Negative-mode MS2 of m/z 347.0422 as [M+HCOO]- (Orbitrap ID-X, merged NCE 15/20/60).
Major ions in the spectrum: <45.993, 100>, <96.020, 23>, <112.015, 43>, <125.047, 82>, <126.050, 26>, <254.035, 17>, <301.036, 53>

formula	C8H7F5N4O3
class	Allyl-type 1,3-dipolar organic compounds / Organic nitro compounds
name	EF-5
smiles	O=C(Cn1ccnc1[N+](=O)[O-])NCC(F)(F)C(F)(F)F
